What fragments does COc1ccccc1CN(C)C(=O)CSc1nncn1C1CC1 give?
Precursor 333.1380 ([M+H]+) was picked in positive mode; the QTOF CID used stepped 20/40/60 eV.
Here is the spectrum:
S [above 30% of base peak] at m/z 91.054 182.039 121.065.
M [5-30%] at m/z 333.138 154.044 93.070 184.036 152.107.
W [below 5%] at m/z 65.039 77.039.
